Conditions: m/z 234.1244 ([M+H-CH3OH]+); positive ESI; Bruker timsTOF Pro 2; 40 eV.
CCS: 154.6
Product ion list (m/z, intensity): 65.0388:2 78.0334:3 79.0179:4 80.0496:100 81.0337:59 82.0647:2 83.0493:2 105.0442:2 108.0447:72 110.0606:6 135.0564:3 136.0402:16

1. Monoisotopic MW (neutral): 265.1426
2. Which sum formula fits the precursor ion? C12H16N3O2+
3. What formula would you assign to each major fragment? 108.0447 C6H6NO+, 81.0337 C5H5O+, 80.0496 C5H6N+
4. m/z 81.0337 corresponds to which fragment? C5H5O+
5. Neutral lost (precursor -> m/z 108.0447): C6H10N2O
6. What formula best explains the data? C13H19N3O3
7. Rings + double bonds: 6
8. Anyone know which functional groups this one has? methoxy; aniline nitrogen; furan
9. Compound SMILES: C(Nc1nnc(C(C)(C)C)o1)c1ccc(COC)o1
